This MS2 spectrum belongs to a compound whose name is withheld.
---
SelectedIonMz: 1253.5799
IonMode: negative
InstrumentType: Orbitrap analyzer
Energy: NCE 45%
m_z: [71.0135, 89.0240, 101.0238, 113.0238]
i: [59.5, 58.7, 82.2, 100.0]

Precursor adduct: [M-H]-
Molecule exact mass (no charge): 1254.5881
Identify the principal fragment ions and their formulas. 113.0238 C5H5O3-; 101.0238 C4H5O3-; 71.0135 C3H3O2-
Top-ranked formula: C58H94O29
Q: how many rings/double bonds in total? 12
Assigned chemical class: Prenol lipids
List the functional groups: ester, alcohol, glycoside
Annotation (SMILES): C1(O)CC2(C)C(=CCC3C4(C)CC(O)C(OC5OC(COC6OC(CO)C(O)C(O)C6O)C(O)C(O)C5O)C(CO)(CO)C4CCC32C)C2CC(C)(C)CCC12C(=O)OC1OCC(O)C(O)C1OC1OC(C)C(OC2OCC(O)C(O)C2O)C(O)C1O
Best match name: Deapi-platycodin D3
